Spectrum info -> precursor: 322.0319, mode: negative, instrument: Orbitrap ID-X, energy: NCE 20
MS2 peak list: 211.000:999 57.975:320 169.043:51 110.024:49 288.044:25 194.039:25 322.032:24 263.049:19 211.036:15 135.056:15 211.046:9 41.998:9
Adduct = [M-H]-
Formula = C13H13N3O3S2
Smiles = O=C(NC(=S)Nc1sc(C)c(C)c1C(N)=O)c1ccco1
